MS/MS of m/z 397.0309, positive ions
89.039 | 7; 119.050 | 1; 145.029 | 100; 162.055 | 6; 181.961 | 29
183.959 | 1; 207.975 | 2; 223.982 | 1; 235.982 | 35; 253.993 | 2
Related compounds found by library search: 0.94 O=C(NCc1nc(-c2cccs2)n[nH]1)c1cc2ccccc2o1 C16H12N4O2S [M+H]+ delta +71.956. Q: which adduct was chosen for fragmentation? [M+H]+. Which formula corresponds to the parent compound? C18H13BrN4O2. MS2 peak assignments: 235.982 C9H7BrN3+, 145.029 C9H5O2+, 89.039 C7H5+. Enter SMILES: c1cc(-c2n[nH]c(CNC(=O)c3cc4ccccc4o3)n2)ccc1Br. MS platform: Bruker timsTOF Pro 2. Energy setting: 40 eV.
